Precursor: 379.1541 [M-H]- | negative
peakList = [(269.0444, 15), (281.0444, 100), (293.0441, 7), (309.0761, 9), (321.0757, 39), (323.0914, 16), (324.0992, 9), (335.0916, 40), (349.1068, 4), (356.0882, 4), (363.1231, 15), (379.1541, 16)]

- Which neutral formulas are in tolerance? C15H28N2O7S (-0.9 ppm), C10H25N10O2PS (-1.7 ppm), C23H24O5 (-2.6 ppm); 52 CHNOPSFCl formulas within 5 ppm
- Which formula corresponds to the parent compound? C23H24O5
- Key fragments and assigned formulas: 363.1231 C22H19O5-, 323.0914 C19H15O5-, 269.0444 C15H9O5-
- rdbe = 12
- Identify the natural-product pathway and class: Shikimates and Phenylpropanoids / Xanthones
- SMILES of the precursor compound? CC(C)=CCc1c(O)c(CC=C(C)C)c2oc3c(O)cccc3c(=O)c2c1O
- Give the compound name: 8-Desoxygartanin
- Source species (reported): Garcinia mangostana, Garcinia nigrolineata and others
- MS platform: Orbitrap ID-X
- CE: NCE 60%
